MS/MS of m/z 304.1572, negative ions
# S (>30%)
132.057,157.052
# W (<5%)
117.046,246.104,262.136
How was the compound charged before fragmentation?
[M-H]-
Formula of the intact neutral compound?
C18H19N5
Structure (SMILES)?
c1(C(C)C)ccc(C2N=C(N)Nc3nc4ccccc4n32)cc1
Putative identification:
4-[4-(propan-2-yl)phenyl]-4,10-dihydro[1,3,5]triazino[1,2-a]benzimidazol-2-amine
Instrument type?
Orbitrap ID-X
Which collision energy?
NCE 60
